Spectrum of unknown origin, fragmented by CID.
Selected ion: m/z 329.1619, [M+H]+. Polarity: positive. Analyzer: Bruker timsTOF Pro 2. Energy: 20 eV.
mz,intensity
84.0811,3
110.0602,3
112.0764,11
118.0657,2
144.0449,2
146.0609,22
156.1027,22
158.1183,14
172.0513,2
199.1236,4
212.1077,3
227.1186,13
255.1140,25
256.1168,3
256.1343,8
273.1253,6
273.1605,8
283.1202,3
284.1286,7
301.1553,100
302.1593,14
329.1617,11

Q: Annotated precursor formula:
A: C17H21N4O3+
Q: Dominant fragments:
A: 158.1183 C8H16NO2+, 156.1027 C8H14NO2+, 146.0609 C9H8NO+
Q: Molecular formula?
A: C17H20N4O3
Q: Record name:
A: ethyl (3S)-1-(5-phenyl-1H-1,2,3-triazole-4-carbonyl)piperidine-3-carboxylate
Q: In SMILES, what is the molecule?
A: C(=O)(OCC)C1CCCN(C(=O)c2nn[nH]c2-c2ccccc2)C1
